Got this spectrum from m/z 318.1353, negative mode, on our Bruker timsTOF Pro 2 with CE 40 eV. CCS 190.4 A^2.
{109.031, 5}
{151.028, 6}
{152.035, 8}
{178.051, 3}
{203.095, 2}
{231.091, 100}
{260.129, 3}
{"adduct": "[M-H]-", "neutral_mass": "319.1420", "formula": "C17H21NO5", "fragments": "231.091 C13H13NO3-, 178.051 C9H8NO3-", "name": "2-{4-[(cyclohex-3-en-1-yl)carbamoyl]-2-ethoxyphenoxy}acetic acid", "smiles": "CCOc1cc(C(=O)NC2CC=CCC2)ccc1OCC(=O)O"}
